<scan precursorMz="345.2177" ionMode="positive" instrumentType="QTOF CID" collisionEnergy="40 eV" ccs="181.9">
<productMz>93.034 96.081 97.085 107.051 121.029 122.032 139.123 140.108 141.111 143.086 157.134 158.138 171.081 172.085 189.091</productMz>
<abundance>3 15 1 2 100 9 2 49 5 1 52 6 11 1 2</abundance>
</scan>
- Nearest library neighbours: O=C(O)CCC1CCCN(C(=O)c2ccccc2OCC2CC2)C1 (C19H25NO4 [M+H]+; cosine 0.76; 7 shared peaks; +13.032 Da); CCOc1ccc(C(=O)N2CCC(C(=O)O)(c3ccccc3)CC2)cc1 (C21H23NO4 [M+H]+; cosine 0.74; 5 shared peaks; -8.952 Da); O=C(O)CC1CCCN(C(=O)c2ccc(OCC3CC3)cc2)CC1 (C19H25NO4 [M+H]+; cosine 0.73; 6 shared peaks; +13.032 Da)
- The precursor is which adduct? [M+H]+
- Which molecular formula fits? C20H28N2O3
- For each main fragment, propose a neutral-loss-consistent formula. 171.081 C12H11O+, 157.134 C8H17N2O+, 140.108 C8H14NO+, 121.029 C7H5O2+, 96.081 C6H10N+, 93.034 C6H5O+
- Output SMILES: C1C(CCC(N)=O)CCCN1C(=O)c1ccccc1OC1CCCC1
